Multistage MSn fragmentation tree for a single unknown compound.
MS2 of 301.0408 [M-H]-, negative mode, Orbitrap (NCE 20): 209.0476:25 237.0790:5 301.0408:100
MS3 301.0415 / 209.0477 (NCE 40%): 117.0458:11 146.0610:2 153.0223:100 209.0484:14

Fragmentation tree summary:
C12H14ClN2O3S-, minus C2H4O2S gives C10H10ClN2O-
{"formula": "C12H15ClN2O3S", "smiles": "CCC(=O)Nc1ccc(Cl)c(N2CCCS2(=O)=O)c1"}
